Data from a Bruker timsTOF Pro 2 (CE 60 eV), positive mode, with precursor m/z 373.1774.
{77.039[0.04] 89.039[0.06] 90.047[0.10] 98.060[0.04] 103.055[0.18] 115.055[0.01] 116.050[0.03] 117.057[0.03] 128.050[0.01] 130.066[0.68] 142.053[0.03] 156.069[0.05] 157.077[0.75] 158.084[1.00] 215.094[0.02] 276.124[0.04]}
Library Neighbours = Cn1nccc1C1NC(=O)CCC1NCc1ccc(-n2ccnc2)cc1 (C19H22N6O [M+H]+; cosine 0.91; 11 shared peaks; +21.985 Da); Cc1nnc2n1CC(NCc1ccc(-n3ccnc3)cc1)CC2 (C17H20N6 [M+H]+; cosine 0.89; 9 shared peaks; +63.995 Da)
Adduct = [M+H]+
Neutral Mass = 372.1699
Candidate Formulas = C21H20N6O (+0.7 ppm), C12H23F3N6O4 (-8.5 ppm), C19H30Cl2N2O (-9.1 ppm); 80 CHNOPSFCl formulas within 10 ppm
Formula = C21H20N6O
Precursor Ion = C21H21N6O+
Groups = benzene ring; pyridine; imidazole; pyrimidine
Smiles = O=c1cc(CC)nc(-c2ccc(NCc3ccc(-n4ccnc4)cc3)nc2)[nH]1
